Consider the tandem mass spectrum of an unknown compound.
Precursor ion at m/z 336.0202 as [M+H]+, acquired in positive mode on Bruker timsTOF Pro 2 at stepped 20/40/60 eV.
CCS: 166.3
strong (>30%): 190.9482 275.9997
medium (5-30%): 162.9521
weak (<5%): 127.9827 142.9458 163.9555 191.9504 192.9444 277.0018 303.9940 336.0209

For [M+H]+ the neutral molecule weighs 336.0202 - 1.0073 = 335.0129.
97 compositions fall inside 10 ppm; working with C13H12Cl2FNO4 (+0.5 ppm; RDBE 7).
MS2 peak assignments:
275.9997 C11H9Cl2FNO2+, loss of C2H4O2
190.9482 C7H2Cl2FO+, loss of C6H11NO3
162.9521 C6H2Cl2F+, loss of C7H11NO4
Rough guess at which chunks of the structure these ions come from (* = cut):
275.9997 *C1CC(O)CN1C(=O)c1cc(F)c(Cl)cc1Cl
190.9482 *C(=O)c1cc(F)c(Cl)cc1Cl
162.9521 *c1cc(F)c(Cl)cc1Cl
Taken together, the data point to COC(=O)C1CC(O)CN1C(=O)c1cc(F)c(Cl)cc1Cl (C13H12Cl2FNO4).
